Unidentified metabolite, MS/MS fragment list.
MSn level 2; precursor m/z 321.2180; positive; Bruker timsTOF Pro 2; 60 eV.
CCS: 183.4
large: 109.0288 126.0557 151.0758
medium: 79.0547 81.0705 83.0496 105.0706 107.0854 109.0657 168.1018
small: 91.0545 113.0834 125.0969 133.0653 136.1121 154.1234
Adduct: [M+H]+
Formula: C18H28N2O3
Smiles: Cc1oc(C(C)C)cc1C(=O)NC1CCCC1N1CCC(O)C1
